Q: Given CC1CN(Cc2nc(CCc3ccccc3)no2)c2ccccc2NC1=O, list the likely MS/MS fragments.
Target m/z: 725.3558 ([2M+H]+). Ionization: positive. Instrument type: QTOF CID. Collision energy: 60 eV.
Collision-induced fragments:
133.0770:546[C8H9N2+] 169.0428:21 189.1035:999[C11H13N2O+] 191.1090:66
